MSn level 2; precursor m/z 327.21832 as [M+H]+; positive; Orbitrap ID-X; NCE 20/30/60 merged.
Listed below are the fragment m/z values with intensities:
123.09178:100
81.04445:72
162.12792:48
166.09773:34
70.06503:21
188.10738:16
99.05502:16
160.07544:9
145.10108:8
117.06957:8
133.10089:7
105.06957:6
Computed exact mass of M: 326.2107
Elemental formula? C19H26N4O
What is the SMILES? CCc1ccc2c(c1)CCN(C(=O)NCc1ccn(C(C)C)n1)C2
